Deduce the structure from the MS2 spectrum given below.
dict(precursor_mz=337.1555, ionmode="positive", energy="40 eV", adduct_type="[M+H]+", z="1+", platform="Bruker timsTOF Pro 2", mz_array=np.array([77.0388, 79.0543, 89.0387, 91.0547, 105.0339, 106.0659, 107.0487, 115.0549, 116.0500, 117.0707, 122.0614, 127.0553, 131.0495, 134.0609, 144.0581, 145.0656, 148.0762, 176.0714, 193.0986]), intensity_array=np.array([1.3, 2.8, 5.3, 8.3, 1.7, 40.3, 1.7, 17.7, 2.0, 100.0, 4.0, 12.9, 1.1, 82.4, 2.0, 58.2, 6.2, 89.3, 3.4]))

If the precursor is [M+H]+, then M = 337.1555 - 1.0073 = 336.1482 Da.
Candidates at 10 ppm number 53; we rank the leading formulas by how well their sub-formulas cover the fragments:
C17H21FN2O4 -0.9 ppm, 100%
C20H20N2O3 +2.5 ppm, 100%
C15H21ClN6O +5.0 ppm, 100%
Rather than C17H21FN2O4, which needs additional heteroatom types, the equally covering C20H20N2O3 is selected (+2.5 ppm, RDBE 12).
Identify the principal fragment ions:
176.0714 C10H10NO2+, loss of C10H11NO
148.0762 C9H10NO+, loss of C11H11NO2
145.0656 C10H9O+, loss of C10H12N2O2
134.0609 C8H8NO+, loss of C12H13NO2
127.0553 C10H7+, loss of C10H14N2O3
117.0707 C9H9+, loss of C11H12N2O3
115.0549 C9H7+, loss of C11H14N2O3
106.0659 C7H8N+, loss of C13H13NO3
91.0547 C7H7+, loss of C13H14N2O3; benzyl/tropylium
Cleaved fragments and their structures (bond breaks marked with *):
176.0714 *C(=O)c1ccc(CNC(C)=O)cc1
148.0762 *c1ccc(CNC(C)=O)cc1
145.0656 *CCc1cc2ccccc2o1
106.0659 *NCc1ccc(*)cc1
We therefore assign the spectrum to CC(=O)NCc1ccc(C(=O)NCCc2cc3ccccc3o2)cc1, a compound of formula C20H20N2O3.
